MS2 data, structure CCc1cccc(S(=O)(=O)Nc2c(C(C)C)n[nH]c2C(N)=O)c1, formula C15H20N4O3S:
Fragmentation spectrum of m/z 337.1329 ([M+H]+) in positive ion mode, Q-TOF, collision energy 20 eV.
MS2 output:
133.065	86
151.099	49	C7H11N4+
153.078	39	C6H9N4O+
168.101	999
256.145	56
319.122	24	C15H19N4O2S+
320.107	748	C15H18N3O3S+
322.105	71
337.133	126	C15H21N4O3S+
Ion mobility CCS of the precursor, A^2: 173.5
